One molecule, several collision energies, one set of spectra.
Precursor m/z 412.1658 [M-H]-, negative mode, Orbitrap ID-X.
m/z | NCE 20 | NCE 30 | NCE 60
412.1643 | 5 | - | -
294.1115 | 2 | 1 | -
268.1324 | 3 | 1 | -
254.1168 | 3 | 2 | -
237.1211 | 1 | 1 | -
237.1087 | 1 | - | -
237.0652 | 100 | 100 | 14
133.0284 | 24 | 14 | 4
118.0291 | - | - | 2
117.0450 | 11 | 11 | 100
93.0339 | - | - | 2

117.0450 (C7H5N2-) becomes the base peak at high energy, while 237.0652 (C14H9N2O2-) holds that role at low energy.
{"formula": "C25H23N3O3", "smiles": "CCc1cccc(C)c1NC(=O)COc1ccccc1C(=O)Nc1ccc(C#N)cc1"}
